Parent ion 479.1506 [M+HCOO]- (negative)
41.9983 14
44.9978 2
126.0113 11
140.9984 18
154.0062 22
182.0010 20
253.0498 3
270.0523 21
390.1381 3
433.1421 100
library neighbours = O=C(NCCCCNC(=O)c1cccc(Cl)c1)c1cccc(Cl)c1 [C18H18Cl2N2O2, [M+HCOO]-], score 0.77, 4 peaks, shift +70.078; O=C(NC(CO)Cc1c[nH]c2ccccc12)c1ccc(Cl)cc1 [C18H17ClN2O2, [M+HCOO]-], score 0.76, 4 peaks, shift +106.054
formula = C21H24ClFN4O3
fragments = 390.1381 C20H22ClFN3O2-, 154.0062 C7H5ClNO-, 126.0113 C6H5ClN-, 41.9983 CNO-
class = Benzene and substituted derivatives / N-phenylureas
smiles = CC1CN(Cc2ccc(F)cc2)CCN1C(=O)COc1ccc(Cl)cc1NC(N)=O
instrument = Orbitrap ID-X, MSn scans merged into one pseudo-MS2
collision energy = NCE 15/20/40/60 merged
